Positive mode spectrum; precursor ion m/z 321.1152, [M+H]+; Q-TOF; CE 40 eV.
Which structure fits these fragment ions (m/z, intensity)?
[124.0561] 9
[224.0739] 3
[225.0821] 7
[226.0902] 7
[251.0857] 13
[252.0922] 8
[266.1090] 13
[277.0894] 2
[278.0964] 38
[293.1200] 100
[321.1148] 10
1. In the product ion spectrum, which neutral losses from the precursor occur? CO (carbon monoxide) to 293.1200
2. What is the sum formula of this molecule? C18H13FN4O
3. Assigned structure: Cn1c(-c2ccc(Oc3cnccn3)cc2)nc2cc(F)ccc21
